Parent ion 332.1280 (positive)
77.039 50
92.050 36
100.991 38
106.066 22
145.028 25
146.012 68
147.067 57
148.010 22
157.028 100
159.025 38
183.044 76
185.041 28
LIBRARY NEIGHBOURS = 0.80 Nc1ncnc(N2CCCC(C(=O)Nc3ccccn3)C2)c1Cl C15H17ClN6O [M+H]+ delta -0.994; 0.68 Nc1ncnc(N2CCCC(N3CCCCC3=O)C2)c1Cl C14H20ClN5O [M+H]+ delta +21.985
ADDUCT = [M+H]+
CANDIDATE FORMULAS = C21H17NO3 (-0.4 ppm), C16H18ClN5O (+2.2 ppm), C11H18ClF4N5 (+6.2 ppm); 60 CHNOPSFCl formulas within 10 ppm
FORMULA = C16H18ClN5O
FRAGMENTS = 183.044 C7H8ClN4+; 157.028 C5H6ClN4+; 147.067 C7H7N4+
DIAGNOSTIC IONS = 77.039 = phenyl
SMILES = Nc1ncnc(N2CCCC(C(=O)Nc3ccccc3)C2)c1Cl
NAME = 1-(6-amino-5-chloropyrimidin-4-yl)-N-phenylpiperidine-3-carboxamide
INSTRUMENT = Bruker timsTOF Pro 2
COLLISION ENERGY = 60 eV
CCS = 176.4
